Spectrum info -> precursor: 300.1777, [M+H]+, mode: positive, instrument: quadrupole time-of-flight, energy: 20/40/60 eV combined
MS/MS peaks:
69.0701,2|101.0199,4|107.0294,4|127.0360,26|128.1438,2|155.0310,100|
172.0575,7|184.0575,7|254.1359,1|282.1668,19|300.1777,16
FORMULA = C16H23F2NO2
SMILES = CCC(CC)(CCO)CNC(=O)c1cc(C)c(F)cc1F
